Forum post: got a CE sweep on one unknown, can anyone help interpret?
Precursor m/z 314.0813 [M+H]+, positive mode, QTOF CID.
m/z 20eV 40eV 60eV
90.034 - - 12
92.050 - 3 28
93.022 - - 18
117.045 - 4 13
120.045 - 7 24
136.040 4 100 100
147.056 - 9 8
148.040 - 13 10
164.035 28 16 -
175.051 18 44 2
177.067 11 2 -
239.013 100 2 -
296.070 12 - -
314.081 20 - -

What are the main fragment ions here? 296.070 C12H14N3O4S+, 239.013 C9H7N2O4S+, 177.067 C9H9N2O2+, 175.051 C9H7N2O2+, 117.045 C7H5N2+. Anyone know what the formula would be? C12H15N3O5S. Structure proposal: COC(=O)c1ccc2c(S(=O)(=O)NCC(C)O)ncn2c1.
